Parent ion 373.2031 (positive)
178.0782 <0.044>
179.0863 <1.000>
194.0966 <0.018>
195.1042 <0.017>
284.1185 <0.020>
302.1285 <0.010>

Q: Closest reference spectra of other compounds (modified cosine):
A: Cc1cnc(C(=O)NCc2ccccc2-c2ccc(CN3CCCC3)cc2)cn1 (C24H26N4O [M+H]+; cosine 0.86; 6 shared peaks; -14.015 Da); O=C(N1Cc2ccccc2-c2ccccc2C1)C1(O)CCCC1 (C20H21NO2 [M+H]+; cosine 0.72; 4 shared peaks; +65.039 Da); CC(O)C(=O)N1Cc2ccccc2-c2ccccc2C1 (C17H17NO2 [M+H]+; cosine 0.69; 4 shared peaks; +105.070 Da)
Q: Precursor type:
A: [M+H]+
Q: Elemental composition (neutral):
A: C23H24N4O
Q: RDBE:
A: 14
Q: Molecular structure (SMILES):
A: n1ccnc(C(=O)NCc2ccccc2-c2ccc(CN3CCCC3)cc2)c1
Q: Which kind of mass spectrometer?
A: Bruker timsTOF Pro 2
Q: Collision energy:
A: 40 eV
Q: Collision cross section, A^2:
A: 185.6
